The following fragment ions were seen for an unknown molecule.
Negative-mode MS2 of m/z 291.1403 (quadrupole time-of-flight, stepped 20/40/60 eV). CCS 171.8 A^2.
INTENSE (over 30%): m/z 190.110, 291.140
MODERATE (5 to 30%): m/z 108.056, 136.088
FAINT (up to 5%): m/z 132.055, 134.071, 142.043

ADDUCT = [M-H]-
FORMULA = C13H20N6S
SMILES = CC(C)c1nsc(NCCc2nnc3n2CCCC3)n1
